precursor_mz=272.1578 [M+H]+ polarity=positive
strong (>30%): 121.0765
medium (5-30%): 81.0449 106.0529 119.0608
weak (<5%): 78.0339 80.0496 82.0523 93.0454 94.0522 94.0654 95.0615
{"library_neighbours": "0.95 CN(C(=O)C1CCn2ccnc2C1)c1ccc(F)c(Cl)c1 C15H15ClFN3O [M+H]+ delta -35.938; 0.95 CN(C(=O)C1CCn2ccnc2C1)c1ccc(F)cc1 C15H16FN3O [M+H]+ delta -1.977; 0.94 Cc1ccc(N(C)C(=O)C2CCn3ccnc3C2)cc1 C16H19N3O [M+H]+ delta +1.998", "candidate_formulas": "C13H19F2N3O (+3.3 ppm), C7H22ClN7O2 (-6.7 ppm), C6H16F3N9 (+9.0 ppm); 13 CHNOPSFCl formulas within 10 ppm", "formula": "C13H19F2N3O", "rdbe": "5", "smiles": "CC(C)N(CC(F)F)C(=O)C1CCn2ccnc2C1", "instrument": "Bruker timsTOF Pro 2", "collision_energy": "60 eV", "ccs": "158.4"}
